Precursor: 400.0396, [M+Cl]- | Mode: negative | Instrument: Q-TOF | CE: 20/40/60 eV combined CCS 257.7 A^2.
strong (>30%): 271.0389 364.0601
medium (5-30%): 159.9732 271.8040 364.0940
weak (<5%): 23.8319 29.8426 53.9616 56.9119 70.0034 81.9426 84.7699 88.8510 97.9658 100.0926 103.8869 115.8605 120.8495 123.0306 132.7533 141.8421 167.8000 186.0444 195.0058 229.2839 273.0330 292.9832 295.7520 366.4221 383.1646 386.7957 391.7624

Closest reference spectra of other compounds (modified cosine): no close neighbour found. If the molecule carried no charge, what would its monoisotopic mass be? 365.0698. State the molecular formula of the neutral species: C17H17Cl2N3O2. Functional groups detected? amide, benzene ring, piperidine, aryl chloride. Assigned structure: O=C(Nc1ccc(Cl)cc1Cl)C1CCCCN1C(=O)c1cc[nH]c1. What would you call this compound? N-(2,4-dichlorophenyl)-1-(1H-pyrrole-3-carbonyl)piperidine-2-carboxamide.
